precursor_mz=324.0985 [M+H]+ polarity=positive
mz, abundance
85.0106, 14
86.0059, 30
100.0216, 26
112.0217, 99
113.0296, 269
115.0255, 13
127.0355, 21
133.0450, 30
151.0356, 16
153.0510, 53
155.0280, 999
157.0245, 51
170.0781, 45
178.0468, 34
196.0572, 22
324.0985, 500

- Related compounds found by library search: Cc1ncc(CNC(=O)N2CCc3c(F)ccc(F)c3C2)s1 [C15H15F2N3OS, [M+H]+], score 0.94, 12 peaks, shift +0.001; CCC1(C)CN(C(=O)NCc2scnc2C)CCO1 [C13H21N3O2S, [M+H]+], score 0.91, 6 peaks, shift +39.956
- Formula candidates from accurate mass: C11H18ClF4NO3 (+0.3 ppm), C18H9N7 (-2.2 ppm), C15H15F2N3OS (+2.6 ppm), C11H21ClF3NO2S (-6.6 ppm); 63 CHNOPSFCl formulas within 10 ppm
- Suggest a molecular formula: C15H15F2N3OS
- Which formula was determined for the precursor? C15H16F2N3OS+
- Name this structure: 5,7-difluoro-N-[(4-methyl-1,3-thiazol-5-yl)methyl]-1,2,3,4-tetrahydroisoquinoline-2-carboxamide
- Structural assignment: Cc1ncsc1CNC(=O)N1CCc2c(F)cc(F)cc2C1
- MS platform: Bruker timsTOF Pro 2
- Collision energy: stepped 20/40/60 eV
- Collision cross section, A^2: 177.0
